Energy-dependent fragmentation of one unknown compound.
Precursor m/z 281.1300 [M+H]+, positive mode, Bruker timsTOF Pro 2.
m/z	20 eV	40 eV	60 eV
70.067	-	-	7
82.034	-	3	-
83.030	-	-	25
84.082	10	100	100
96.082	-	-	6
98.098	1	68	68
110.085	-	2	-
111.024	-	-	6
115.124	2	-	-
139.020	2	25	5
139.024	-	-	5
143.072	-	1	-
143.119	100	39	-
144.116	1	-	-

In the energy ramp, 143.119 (C7H15N2O+) starts as the base peak and 84.082 (C5H10N+) ends as it.
{"fragments": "143.119 C7H15N2O+; 139.020 C7H4FO2+; 98.098 C6H12N+; 84.082 C5H10N+; 83.030 C5H4F+", "formula": "C14H17FN2O3", "smiles": "C1CCCNC(=O)C1N(C)C(=O)c1c(O)cccc1F"}
